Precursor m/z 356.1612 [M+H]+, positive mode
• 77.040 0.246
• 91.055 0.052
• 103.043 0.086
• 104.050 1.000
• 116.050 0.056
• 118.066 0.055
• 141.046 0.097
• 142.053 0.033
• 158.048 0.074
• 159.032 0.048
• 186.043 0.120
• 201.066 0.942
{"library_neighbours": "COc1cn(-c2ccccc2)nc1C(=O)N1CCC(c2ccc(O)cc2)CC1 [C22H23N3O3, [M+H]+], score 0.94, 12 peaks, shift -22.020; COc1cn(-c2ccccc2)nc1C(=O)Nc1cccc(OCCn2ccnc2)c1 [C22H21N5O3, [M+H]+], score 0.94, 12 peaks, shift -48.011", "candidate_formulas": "C19H21N3O4 (+2.0 ppm), C11H25N5O6S (+3.9 ppm), C15H23FN5O2P (-9.6 ppm); 57 CHNOPSFCl formulas within 10 ppm", "formula": "C19H21N3O4", "smiles": "COc1cn(-c2ccccc2)nc1C(=O)N1CCC2(CC1)CC2C(=O)O", "name": "6-(4-methoxy-1-phenyl-1H-pyrazole-3-carbonyl)-6-azaspiro[2.5]octane-1-carboxylic acid", "instrument": "Bruker timsTOF Pro 2", "collision_energy": "60 eV", "ccs": "187.8"}
